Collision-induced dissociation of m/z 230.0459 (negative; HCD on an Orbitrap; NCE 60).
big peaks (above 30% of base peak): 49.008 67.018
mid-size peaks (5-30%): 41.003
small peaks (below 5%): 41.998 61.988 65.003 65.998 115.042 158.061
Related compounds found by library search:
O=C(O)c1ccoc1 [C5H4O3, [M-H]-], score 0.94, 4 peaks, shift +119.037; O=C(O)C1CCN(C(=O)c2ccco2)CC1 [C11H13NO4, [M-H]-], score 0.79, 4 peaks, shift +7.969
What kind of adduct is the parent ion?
[M-H]-
Formula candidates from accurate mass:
C12H9NO4 (+0.1 ppm), C6H10N5O3P (+4.5 ppm), C9H10FNO5 (-4.9 ppm); 8 CHNOPSFCl formulas within 5 ppm
Anyone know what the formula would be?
C12H9NO4
Determine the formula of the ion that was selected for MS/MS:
C12H8NO4-
RDBE:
9
Proposed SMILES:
O=C(Nc1ccccc1C(=O)O)c1ccco1
Identified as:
2-(furan-2-amido)benzoic acid
